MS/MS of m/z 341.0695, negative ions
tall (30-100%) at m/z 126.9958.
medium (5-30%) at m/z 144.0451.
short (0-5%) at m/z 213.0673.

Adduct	[M-H]-
Candidate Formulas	C18H15ClN2O3 (-1.0 ppm), C9H19N4O6PS (+1.4 ppm), C12H15F4N2O3P (+3.3 ppm), C16H11F5N2O (-7.0 ppm); 101 CHNOPSFCl formulas within 10 ppm
Formula	C18H15ClN2O3
Precursor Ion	C18H14ClN2O3-
Smiles	O=C(NCCOc1cccc(Cl)c1)c1cc2ccccc2c(=O)[nH]1
Name	N-[2-(3-chlorophenoxy)ethyl]-1-oxo-1,2-dihydroisoquinoline-3-carboxamide
Instrument	Bruker timsTOF Pro 2
Collision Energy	40 eV
Ccs	185.3
